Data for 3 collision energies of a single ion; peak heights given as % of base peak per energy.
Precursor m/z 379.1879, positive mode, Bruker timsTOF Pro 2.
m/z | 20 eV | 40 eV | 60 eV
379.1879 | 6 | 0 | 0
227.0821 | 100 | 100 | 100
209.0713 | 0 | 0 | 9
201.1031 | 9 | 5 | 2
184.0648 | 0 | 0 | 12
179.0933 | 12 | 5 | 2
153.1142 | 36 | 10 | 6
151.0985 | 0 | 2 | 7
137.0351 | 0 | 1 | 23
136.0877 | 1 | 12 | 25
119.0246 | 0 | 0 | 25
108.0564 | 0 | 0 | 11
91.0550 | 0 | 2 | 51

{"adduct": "[M+H]+", "fragments": "227.0821 C13H11N2O2+, 179.0933 C8H11N4O+, 153.1142 C7H13N4+, 137.0351 C6H5N2O2+, 136.0877 C7H10N3+, 119.0246 C6H3N2O+, 108.0564 C5H6N3+, 91.0550 C7H7+", "formula": "C20H22N6O2", "smiles": "c1nnc(C2CCN(C(=O)Nc3ccc(Oc4ccc(C)cc4)nc3)CC2)[nH]1"}
